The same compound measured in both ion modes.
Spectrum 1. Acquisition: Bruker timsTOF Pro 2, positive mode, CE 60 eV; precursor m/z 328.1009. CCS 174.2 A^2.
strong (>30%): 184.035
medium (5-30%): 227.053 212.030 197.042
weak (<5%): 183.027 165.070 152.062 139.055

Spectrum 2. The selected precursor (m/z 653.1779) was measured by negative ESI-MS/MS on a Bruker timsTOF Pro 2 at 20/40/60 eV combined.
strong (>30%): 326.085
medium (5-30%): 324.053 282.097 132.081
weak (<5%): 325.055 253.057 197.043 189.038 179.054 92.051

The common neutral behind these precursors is 327.0936 from 328.1009 as [M+H]+; 327.0926 from 653.1779 as [2M-H]-.
FORMULA	C18H17NO3S
FRAGMENTS	from the [2M-H]- precursor, 326.085 C18H16NO3S-, 282.097 C17H16NOS-, 197.043 C13H9S-, 189.038 C11H9OS-, 132.081 C9H10N-
NAME	1-[4-methyl-2-(phenylsulfanyl)benzoyl]azetidine-3-carboxylic acid
SMILES	Cc1ccc(C(=O)N2CC(C(=O)O)C2)c(Sc2ccccc2)c1
